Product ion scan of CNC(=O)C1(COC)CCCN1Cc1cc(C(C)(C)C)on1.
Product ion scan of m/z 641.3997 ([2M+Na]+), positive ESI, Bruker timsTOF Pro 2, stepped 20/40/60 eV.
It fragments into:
{"peak_list": [[114.092, 26, "C6H12NO+"], [153.103, 5, "C8H13N2O+"], [185.130, 21], [332.195, 100, "C16H27N3NaO3+"]]}
Collision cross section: 253.5
